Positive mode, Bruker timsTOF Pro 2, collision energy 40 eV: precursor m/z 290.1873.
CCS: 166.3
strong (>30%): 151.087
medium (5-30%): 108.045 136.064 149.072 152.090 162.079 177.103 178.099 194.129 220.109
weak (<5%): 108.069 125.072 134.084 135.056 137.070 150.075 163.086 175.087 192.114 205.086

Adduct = [M+H]+
Formula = C16H23N3O2
Precursor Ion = C16H24N3O2+
Smiles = COc1ccc(N2CCN(C(=O)C(C)C3CC3)CC2)nc1
